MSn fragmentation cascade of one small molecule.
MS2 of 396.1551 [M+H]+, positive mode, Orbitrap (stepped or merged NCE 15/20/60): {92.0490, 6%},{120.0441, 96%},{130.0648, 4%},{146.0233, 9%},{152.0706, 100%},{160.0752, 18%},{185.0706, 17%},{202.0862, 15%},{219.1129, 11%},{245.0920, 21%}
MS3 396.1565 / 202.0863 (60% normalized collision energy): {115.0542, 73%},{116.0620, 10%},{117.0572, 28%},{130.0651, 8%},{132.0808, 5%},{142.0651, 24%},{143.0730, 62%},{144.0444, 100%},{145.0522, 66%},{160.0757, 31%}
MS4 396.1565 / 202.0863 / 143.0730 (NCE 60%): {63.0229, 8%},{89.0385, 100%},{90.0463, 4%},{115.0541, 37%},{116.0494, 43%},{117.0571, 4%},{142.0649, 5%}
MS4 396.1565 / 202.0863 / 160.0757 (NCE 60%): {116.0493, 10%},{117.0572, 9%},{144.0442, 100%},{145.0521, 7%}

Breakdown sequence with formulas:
C21H22N3O5+, minus C9H10N2O3 gives C12H12NO2+, minus C2H3O2 gives C10H9N+
C21H22N3O5+, minus C9H10N2O3 gives C12H12NO2+, minus C2H2O gives C10H10NO+
Question: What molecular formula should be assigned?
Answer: C21H21N3O5
Question: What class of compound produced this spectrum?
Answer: Carboxylic acids and derivatives
Question: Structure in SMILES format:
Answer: COC(=O)c1ccccc1NC(=O)NC(Cc1c[nH]c2ccccc12)C(=O)OC
